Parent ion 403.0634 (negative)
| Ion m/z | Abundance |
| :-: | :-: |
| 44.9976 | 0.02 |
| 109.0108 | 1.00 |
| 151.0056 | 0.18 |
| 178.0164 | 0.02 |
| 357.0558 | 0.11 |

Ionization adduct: [M+HCOO]-. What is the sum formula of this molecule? C17H15ClN4OS. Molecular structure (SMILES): O=C(NCCSc1ccccc1)c1cc(-n2cnnc2)ccc1Cl. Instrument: Orbitrap ID-X. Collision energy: 20% (normalized).
